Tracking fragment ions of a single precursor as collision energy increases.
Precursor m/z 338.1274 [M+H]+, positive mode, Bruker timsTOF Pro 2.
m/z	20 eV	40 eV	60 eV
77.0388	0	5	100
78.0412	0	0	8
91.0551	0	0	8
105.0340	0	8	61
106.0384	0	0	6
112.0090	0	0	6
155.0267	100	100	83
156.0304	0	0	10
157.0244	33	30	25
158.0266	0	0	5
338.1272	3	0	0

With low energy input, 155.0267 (C8H8ClO+) is the prominent product ion; with high energy input, 77.0388 (C6H5+) is.
fragments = 155.0267 C8H8ClO+; 105.0340 C7H5O+; 77.0388 C6H5+
formula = C16H20ClN3O3
smiles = COc1ccc(CNC2COCC2Oc2cnn(C)c2)cc1Cl
